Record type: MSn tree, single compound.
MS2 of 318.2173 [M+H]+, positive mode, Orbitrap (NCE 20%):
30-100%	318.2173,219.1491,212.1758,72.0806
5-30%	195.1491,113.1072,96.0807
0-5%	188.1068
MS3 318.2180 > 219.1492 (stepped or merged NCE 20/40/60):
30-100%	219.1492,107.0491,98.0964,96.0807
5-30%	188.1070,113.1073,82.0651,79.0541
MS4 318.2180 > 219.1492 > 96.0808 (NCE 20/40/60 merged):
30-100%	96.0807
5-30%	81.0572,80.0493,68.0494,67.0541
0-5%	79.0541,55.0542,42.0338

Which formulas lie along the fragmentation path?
C18H28N3O2+ -(C5H9NO)-> C13H19N2O+ -(C7H9NO)-> C6H10N+
FORMULA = C18H27N3O2
SMILES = CC(C)C(N)C(=O)N1CCC2(CC1)CNCc1ccccc1O2
